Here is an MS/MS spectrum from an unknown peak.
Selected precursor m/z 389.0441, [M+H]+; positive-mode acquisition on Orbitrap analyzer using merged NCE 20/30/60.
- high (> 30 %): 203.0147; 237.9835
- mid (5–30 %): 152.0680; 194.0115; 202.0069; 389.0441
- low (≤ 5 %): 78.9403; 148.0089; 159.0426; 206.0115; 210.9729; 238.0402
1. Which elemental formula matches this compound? C15H12ClF3N4OS
2. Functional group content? urea; piperidine; pyrrolidine; thiophene; pyrimidine; trifluoromethyl; aryl chloride
3. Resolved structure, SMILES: O=C(Nc1cnc(-c2ccc(Cl)s2)nc1)N1CC2CC2(C(F)(F)F)C1
